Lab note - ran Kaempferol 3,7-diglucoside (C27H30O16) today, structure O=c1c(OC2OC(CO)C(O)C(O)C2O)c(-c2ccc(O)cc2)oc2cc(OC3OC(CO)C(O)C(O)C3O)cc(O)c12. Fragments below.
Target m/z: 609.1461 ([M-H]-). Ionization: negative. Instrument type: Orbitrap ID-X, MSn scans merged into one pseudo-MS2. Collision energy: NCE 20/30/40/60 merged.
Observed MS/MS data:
strong (>30%): 285.0401 283.0242 255.0297 284.0324 227.0348
medium (5-30%): 447.0928 609.1459 446.0851 183.0450 93.0346
weak (<5%): 117.0346 327.0504
